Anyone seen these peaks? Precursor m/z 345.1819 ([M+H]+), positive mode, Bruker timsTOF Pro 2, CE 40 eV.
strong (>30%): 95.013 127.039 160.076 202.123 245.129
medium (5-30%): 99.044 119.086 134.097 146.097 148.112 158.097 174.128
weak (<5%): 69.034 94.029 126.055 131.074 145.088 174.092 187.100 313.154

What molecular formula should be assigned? C19H24N2O4. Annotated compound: methyl 1-{[2-oxo-1-(2,4,6-trimethylphenyl)pyrrolidin-3-yl]carbamoyl}cyclopropane-1-carboxylate. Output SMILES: C1(=O)C(NC(=O)C2(C(=O)OC)CC2)CCN1c1c(C)cc(C)cc1C.
